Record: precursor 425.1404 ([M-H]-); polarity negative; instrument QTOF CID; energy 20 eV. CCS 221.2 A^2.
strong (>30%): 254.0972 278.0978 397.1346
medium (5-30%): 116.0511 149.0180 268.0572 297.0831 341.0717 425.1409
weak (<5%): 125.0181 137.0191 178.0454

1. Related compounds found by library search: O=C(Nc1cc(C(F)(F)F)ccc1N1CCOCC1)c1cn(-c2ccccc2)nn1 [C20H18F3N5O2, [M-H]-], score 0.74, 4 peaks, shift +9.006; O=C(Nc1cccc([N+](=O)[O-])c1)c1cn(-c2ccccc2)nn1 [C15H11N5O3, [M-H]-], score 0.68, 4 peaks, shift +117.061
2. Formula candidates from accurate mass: C20H22N6O3S (+0.6 ppm), C21H15FN10 (+2.7 ppm), C19H26N2O7S (+3.8 ppm), C12H24Cl2F4N8 (+9.3 ppm); 214 CHNOPSFCl formulas within 10 ppm
3. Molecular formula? C20H22N6O3S
4. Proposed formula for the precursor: C20H21N6O3S-
5. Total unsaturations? 13
6. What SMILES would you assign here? CC(C)(C)OC(=O)N1CCc2nc(NC(=O)c3cn(-c4ccccc4)nn3)sc2C1
